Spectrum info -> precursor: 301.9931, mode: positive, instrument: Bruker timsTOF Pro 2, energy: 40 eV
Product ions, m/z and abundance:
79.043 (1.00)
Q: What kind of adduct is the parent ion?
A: [M+H]+
Q: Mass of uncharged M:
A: 300.9851
Q: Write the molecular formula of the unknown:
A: C13H8BrN3O
Q: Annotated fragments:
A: 79.043 C5H5N+
Q: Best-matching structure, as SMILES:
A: Brc1ccc(-c2noc(-c3ccncc3)n2)cc1
Q: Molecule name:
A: 4-[3-(4-bromophenyl)-1,2,4-oxadiazol-5-yl]pyridine
